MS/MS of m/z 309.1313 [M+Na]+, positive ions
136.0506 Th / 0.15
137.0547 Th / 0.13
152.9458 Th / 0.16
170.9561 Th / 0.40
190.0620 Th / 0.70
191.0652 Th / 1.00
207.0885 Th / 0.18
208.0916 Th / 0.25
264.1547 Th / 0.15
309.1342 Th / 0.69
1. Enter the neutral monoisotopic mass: 286.1430
2. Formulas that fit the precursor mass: C10H19ClN8 (-0.1 ppm), C11H23FO7 (-2.5 ppm), C15H18N4O2 (-3.1 ppm); 12 CHNOPSFCl formulas within 5 ppm
3. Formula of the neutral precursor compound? C15H18N4O2
4. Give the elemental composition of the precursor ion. C15H18N4NaO2+
5. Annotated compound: 7-methoxy-1-(1-methyl-1H-1,2,3-triazole-4-carbonyl)-2,3,4,5-tetrahydro-1H-1-benzazepine
6. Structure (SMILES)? COc1ccc2c(c1)CCCCN2C(=O)c1cn(C)nn1
7. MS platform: Orbitrap ID-X
8. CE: NCE 30%
